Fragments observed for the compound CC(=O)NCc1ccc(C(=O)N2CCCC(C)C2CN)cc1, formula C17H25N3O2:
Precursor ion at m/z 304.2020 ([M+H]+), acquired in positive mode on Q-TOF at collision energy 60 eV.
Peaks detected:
77.040(25.3) 79.055(27.6) 89.040(65.9) 105.034(17.6) 106.066(100.0) 116.050(13.6) 134.061(48.0) 176.071(30.6)
CCS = 184.3
